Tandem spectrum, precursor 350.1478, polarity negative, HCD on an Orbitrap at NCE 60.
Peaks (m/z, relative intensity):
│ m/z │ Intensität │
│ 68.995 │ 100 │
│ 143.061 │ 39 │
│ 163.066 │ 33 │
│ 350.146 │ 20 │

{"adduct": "[M-H]-", "formula": "C18H20F3N3O", "groups": "amide; benzene ring; pyrazole; trifluoromethyl", "smiles": "O=C(Cn1nc(C(F)(F)F)c2c1CCCC2)NCCc1ccccc1"}
